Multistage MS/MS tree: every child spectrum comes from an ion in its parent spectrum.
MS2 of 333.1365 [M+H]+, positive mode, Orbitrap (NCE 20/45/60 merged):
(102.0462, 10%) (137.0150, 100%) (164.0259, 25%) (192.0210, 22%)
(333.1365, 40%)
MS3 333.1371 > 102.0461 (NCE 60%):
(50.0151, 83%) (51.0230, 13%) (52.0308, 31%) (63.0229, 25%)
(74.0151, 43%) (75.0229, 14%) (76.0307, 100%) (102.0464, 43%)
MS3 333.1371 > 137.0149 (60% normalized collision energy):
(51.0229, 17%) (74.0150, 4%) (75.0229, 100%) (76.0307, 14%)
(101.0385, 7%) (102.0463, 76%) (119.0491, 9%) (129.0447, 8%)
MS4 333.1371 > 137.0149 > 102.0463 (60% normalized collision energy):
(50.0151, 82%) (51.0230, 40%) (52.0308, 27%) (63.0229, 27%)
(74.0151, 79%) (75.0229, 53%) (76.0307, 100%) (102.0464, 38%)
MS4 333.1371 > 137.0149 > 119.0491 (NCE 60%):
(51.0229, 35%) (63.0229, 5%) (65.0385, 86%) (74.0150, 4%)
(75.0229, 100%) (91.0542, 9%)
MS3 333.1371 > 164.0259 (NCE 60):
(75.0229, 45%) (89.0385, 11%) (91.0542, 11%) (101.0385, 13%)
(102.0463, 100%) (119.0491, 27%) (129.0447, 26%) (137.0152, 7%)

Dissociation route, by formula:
C18H22ClN2O2+ -(C9H15NO2)-> C9H7ClN+
Q: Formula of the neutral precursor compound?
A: C18H21ClN2O2
Q: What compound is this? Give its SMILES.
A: Clc1ccc(-c2nc(CN3CCOC4CCCCC43)co2)cc1
